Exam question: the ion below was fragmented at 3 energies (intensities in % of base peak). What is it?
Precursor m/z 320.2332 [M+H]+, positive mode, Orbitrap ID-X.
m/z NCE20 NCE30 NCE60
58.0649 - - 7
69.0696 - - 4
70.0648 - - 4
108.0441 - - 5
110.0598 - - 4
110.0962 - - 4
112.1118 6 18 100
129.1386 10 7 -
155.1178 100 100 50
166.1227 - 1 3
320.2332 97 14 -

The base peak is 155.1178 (C8H15N2O+) when the collision energy is low and 112.1118 (C7H14N+) when it is high.
1. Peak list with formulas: 155.1178 C8H15N2O+; 112.1118 C7H14N+
2. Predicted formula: C18H29N3O2
3. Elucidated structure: CCCCOc1ccc(NC(=O)NCC2CCN(C)CC2)cc1
